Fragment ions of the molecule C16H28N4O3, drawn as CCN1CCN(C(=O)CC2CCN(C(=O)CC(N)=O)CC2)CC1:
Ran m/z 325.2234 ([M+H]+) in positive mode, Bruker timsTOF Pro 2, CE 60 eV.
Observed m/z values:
82.0661 : 100 C5H8N+ | 115.1237 : 94 C6H15N2+ | 126.0920 : 28 C7H12NO+ | 72.0820 : 26 C4H10N+ | 113.1081 : 19 C6H13N2+ | 81.0709 : 14 C6H9+ | 83.0502 : 12 C5H7O+ | 87.0925 : 11 C4H11N2+
Collision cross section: 168.5
